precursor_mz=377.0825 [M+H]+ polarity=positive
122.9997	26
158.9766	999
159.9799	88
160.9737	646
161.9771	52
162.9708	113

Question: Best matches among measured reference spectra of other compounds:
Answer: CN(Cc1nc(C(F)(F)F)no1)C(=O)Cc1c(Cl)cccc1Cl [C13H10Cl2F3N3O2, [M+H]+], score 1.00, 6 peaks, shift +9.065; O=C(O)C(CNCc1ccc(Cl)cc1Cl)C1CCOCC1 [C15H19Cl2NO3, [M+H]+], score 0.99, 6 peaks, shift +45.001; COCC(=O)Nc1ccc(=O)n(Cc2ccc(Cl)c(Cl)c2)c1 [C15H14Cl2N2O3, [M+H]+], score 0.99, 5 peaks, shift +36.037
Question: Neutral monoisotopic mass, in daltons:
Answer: 376.0745
Question: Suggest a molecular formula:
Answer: C19H18Cl2N2O2
Question: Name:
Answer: 2-(cyclopent-2-en-1-yl)-N-{1-[(3,4-dichlorophenyl)methyl]-6-oxo-1,6-dihydropyridin-3-yl}acetamide
Question: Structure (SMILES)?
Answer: c1c(NC(=O)CC2C=CCC2)ccc(=O)n1Cc1ccc(Cl)c(Cl)c1
Question: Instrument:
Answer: Bruker timsTOF Pro 2
Question: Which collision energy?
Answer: 40 eV
Question: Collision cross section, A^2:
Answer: 192.8
